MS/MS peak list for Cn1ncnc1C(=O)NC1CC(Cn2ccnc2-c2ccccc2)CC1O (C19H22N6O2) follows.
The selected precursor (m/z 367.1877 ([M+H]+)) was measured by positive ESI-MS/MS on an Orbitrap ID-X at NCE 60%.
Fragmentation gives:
67.054 | 21
69.070 | 27
79.054 | 144
84.055 | 63
97.064 | 41
122.059 | 35
128.045 | 24
145.076 | 1000
284.139 | 51
